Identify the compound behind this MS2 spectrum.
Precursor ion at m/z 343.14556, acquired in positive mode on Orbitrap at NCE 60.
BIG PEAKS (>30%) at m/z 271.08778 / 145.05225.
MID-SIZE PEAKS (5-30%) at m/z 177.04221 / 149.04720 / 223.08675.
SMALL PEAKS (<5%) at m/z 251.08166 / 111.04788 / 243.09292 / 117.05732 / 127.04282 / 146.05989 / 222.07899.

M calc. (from [M+H]+): 343.14556 - 1.0073 = 342.1383 Da
Accurate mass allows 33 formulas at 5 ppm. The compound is C19H19FN2O3 (+0.9 ppm, 11 rings plus double bonds).
Peak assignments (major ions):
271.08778 C15H12FN2O2+, loss of C4H8O
251.08166 C15H11N2O2+, loss of C4H9FO
223.08675 C14H11N2O+, loss of C5H9FO2
145.05225 C9H7NO+, loss of C10H13FNO2
111.04788 C6H6FN+, loss of C13H14NO3
Pieces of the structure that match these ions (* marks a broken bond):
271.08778 *Oc1ccc2c(Oc3ccc(N)cc3F)ccnc2c1
251.08166 *Oc1ccc2c(Oc3ccc(N)cc3*)ccnc2c1
111.04788 *c1ccc(N)cc1F
Structure: CC(C)(O)COc1ccc2c(Oc3ccc(N)cc3F)ccnc2c1 (C19H19FN2O3).
